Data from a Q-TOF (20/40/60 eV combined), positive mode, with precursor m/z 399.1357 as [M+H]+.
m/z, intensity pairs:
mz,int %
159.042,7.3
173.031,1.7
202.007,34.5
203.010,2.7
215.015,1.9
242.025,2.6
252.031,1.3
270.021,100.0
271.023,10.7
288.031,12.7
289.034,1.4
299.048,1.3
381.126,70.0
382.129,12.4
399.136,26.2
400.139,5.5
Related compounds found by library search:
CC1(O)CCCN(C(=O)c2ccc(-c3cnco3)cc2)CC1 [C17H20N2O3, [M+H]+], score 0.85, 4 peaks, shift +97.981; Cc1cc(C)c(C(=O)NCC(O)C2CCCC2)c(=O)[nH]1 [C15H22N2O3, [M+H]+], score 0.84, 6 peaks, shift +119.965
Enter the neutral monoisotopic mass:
398.1276
Proposed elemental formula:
C19H21F3N2O2S
Peak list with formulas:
381.126 C19H20F3N2OS+, 270.021 C12H7F3NOS+, 159.042 C8H6F3+
Functional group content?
amide; alcohol; benzene ring; pyrrolidine; thiazole; trifluoromethyl
Predicted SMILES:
CC(C)(O)C1CCN(C(=O)c2csc(Cc3cccc(C(F)(F)F)c3)n2)C1
